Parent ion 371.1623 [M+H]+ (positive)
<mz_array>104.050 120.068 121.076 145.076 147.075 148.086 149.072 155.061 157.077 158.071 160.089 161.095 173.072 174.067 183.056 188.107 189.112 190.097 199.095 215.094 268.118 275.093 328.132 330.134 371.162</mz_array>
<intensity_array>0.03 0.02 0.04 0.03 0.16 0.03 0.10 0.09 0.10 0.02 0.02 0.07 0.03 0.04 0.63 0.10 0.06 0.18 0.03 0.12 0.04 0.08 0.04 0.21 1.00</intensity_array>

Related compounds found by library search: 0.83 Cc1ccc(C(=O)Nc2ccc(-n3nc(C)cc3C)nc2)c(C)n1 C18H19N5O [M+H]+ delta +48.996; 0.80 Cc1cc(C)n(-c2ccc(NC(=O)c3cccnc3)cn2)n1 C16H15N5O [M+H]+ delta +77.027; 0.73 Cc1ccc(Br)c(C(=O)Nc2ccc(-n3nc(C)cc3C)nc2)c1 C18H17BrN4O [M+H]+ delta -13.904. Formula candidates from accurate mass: C21H18N6O (+2.2 ppm), C17H23F5O3 (-4.6 ppm), C14H27FN2O6S (-6.4 ppm); 84 CHNOPSFCl formulas within 10 ppm. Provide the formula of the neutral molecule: C21H18N6O. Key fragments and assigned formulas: 275.093 C16H11N4O+, 215.094 C11H11N4O+, 183.056 C11H7N2O+, 157.077 C10H9N2+, 155.061 C10H7N2+. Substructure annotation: amide; benzene ring; pyridine; pyrazole; pyrimidine. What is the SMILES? Cc1cc(C)n(-c2ccc(NC(=O)c3cnc(-c4ccccc4)nc3)cn2)n1. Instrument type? Bruker timsTOF Pro 2. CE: 40 eV. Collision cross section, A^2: 201.8.
